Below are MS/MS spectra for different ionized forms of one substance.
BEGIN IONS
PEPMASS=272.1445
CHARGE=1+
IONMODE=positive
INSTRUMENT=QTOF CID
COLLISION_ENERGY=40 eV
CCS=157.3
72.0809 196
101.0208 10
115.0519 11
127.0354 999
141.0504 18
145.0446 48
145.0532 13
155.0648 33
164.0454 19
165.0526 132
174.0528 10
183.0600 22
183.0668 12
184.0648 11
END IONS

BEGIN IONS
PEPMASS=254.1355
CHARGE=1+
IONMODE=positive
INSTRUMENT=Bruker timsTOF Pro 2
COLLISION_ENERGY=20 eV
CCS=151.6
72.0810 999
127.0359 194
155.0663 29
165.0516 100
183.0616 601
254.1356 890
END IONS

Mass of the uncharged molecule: 271.1372 from 272.1445 as [M+H]+; 271.1388 from 254.1355 as [M+H-H2O]+.
Q: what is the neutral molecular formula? C14H19F2NO2. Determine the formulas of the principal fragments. from the [M+H]+ precursor, 165.0526 C10H7F2+; 155.0648 C9H9F2+; 145.0446 C10H6F+; 127.0354 C7H5F2+; 72.0809 C4H10N+. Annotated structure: CC(C)(O)CNC(=O)CCCc1ccc(F)c(F)c1.
